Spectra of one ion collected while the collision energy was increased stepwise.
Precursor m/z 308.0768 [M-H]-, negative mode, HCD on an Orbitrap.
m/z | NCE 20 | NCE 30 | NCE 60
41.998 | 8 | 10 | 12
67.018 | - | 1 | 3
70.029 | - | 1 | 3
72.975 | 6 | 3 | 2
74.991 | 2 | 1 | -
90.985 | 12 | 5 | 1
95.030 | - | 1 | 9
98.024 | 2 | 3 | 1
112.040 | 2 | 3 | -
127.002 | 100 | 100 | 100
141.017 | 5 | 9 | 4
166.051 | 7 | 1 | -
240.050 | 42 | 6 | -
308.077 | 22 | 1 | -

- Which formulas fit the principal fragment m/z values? 240.050 C11H11FNO2S-; 127.002 C6H4FS-; 41.998 CNO-
- Candidate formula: C15H16FNO3S
- Tentative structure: CC(O)(CNC(=O)CSc1ccc(F)cc1)c1ccco1
